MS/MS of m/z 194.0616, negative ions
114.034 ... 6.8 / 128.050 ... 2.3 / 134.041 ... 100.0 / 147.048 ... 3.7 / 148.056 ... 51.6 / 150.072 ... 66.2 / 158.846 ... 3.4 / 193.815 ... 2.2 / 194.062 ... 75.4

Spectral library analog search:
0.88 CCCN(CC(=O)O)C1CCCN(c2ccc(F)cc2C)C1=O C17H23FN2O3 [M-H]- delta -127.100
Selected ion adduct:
[M-H]-
Theoretical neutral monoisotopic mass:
195.0696
Molecular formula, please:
C10H10FNO2
Assign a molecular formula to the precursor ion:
C10H9FNO2-
List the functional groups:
carboxylic acid, aniline nitrogen, benzene ring, aryl fluoride
Which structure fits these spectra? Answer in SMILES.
O=C(O)C1CNc2ccc(F)cc2C1
Instrument:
Orbitrap ID-X
Which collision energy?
merged NCE 20/30/60
